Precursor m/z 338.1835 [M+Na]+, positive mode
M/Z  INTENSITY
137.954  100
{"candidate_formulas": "C18H25N3O2 (-1.3 ppm), C11H25N9S (-3.4 ppm), C13H28F3N3S (-4.2 ppm), C15H26FN3O3 (-4.9 ppm); 11 CHNOPSFCl formulas within 5 ppm", "formula": "C18H25N3O2", "instrument": "Orbitrap ID-X", "collision_energy": "45% (normalized)"}
